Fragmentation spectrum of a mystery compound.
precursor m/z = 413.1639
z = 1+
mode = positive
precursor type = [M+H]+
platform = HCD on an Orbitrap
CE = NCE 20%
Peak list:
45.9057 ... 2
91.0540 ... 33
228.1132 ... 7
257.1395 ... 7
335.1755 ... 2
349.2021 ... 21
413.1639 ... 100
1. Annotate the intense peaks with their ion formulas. 257.1395 C14H17N4O+, 228.1132 C13H14N3O+, 91.0540 C7H7+
2. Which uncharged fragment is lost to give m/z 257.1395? C7H8O2S
3. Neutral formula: C21H24N4O3S
4. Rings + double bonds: 12
5. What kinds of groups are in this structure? aniline nitrogen; sulfonamide; benzene ring; pyrrolidine; pyrimidine
6. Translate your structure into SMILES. C1C(N(C)S(=O)(=O)Cc2ccccc2)CCN1c1nc2ccccc2c(=O)n1C
